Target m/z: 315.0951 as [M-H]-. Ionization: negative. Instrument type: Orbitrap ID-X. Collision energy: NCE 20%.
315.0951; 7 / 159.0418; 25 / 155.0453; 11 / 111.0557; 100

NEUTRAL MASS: 316.1035
CANDIDATE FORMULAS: C10H14F2N8S (-2.0 ppm), C11H24O6S2 (+3.0 ppm), C14H15F3N2O3 (-3.5 ppm); 32 CHNOPSFCl formulas within 5 ppm
FORMULA: C14H15F3N2O3
FRAGMENTS: 159.0418 C8H6F3-; 155.0453 C6H7N2O3-; 111.0557 C5H7N2O-
GROUPS: carboxylic acid, lactam, tertiary amine, benzene ring, piperazine, trifluoromethyl
SMILES: C(=O)(O)CC1C(=O)NCCN1Cc1ccccc1C(F)(F)F
